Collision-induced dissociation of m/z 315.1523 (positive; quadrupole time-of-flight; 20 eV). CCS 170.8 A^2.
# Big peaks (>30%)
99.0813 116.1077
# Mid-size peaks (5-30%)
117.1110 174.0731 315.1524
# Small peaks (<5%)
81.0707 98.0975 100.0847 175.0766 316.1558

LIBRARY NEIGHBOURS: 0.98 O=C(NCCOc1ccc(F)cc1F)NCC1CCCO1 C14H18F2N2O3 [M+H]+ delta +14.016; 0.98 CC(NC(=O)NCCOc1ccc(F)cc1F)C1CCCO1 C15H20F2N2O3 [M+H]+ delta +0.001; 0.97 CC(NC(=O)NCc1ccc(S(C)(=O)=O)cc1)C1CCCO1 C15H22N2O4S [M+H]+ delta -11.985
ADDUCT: [M+H]+
NEUTRAL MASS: 314.1442
FORMULA: C15H20F2N2O3
PRECURSOR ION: C15H21F2N2O3+
FRAGMENTS: 174.0731 C8H10F2NO+, 116.1077 C6H14NO+, 99.0813 C6H11O+
SMILES: O(CCNC(=O)NC(C)C1CCCO1)c1ccc(F)c(F)c1
NAME: 1-[2-(3,4-difluorophenoxy)ethyl]-3-[1-(oxolan-2-yl)ethyl]urea
